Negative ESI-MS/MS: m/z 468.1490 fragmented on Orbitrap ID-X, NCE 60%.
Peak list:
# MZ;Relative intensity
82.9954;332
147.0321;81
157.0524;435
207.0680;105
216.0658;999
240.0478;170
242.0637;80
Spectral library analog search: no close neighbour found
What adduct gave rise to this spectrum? [M-H]-
Which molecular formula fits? C25H27NO6S
Which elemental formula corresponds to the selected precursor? C25H26NO6S-
Fragmentation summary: 242.0637 C14H12NOS-; 240.0478 C14H10NOS-; 216.0658 C12H10NO3-; 147.0321 C8H5NO2-; 82.9954 C4H3S-
2D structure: c1(OC)ccc(C2C(C(=O)OC)=C(C)NC3=C2C(=O)CC(c2cccs2)C3)c(OC)c1OC
